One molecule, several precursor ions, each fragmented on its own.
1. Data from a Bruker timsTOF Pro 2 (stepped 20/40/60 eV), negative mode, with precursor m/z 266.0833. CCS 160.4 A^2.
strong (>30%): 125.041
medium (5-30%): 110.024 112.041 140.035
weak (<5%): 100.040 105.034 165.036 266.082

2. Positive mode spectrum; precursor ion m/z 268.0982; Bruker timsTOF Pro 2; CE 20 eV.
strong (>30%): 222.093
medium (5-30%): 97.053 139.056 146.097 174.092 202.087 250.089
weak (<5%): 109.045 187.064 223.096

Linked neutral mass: 267.0906 from 266.0833 as [M-H]-, 267.0909 from 268.0982 as [M+H]+
- From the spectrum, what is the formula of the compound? C13H14FNO4
- Assigned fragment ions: from the [M+H]+ precursor, 250.089 C13H13FNO3+; 222.093 C12H13FNO2+; 202.087 C12H12NO2+; 139.056 C8H8FO+; 97.053 C5H7NO+
- Candidate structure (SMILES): N(C(=O)COc1cc(C)ccc1F)C1(C(=O)O)CC1
- What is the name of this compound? 1-[2-(2-fluoro-5-methylphenoxy)acetamido]cyclopropane-1-carboxylic acid
